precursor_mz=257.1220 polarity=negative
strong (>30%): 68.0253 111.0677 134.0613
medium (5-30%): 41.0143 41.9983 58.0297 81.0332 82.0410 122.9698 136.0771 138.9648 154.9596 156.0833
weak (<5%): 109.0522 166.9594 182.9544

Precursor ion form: [M-H]-
Which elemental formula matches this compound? C11H16F2N4O
What's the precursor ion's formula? C11H15F2N4O-
Structure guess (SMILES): CN(Cc1ncn[nH]1)C(=O)C1CCC(F)(F)CC1
Instrument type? Orbitrap ID-X
CE: NCE 60
